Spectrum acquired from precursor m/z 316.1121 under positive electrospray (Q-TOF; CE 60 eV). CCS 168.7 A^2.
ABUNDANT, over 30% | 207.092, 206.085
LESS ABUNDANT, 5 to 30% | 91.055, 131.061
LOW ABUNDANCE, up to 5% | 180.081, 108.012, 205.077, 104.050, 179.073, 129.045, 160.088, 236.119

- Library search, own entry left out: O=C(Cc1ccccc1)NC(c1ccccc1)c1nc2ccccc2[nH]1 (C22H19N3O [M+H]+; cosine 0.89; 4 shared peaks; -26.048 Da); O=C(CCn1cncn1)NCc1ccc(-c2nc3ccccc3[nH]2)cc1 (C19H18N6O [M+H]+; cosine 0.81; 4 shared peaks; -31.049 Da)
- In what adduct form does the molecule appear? [M+H]+
- Which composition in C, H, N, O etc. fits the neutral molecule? C16H17N3O2S
- What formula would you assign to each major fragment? 207.092 C14H11N2+; 206.085 C14H10N2+; 131.061 C8H7N2+; 108.012 C2H6NO2S+; 91.055 C7H7+
- Are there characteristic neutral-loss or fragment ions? 91.055 = benzyl/tropylium
- how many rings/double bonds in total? 10
- Write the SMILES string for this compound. CN(C)S(=O)(=O)n1c(Cc2ccccc2)nc2ccccc21
